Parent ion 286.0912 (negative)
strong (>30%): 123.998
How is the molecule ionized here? [M-H]-
Anyone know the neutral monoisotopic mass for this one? 287.0980
Formula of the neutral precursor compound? C16H17NO2S
Top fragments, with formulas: 123.998 C6H4OS-
Give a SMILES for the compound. CN(C)C(=O)c1cccc(CSc2ccc(O)cc2)c1
MS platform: Bruker timsTOF Pro 2
Which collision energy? 40 eV
Collision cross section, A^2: 175.6
